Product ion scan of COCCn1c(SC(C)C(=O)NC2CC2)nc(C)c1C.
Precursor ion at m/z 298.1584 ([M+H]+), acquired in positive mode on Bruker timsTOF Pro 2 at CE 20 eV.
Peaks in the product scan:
**30-100%** 241.101 [C11H17N2O2S+], 298.159 [C14H24N3O2S+]
**5-30%** 185.075 [C8H13N2OS+], 213.107 [C10H17N2OS+]
**0-5%** 155.065 [C7H11N2S+], 187.091 [C8H15N2OS+]
